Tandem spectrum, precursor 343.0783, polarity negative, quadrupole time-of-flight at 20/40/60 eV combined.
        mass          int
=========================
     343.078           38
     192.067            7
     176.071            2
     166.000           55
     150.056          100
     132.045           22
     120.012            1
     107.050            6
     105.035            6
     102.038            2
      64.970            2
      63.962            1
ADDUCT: [M-H]-
FORMULA: C14H20N2O4S2
GROUPS: amide; phenol; sulfonamide; thioether; benzene ring
SMILES: Cc1ccc(C(=O)NCCS(=O)(=O)N2CCSCC2)c(O)c1
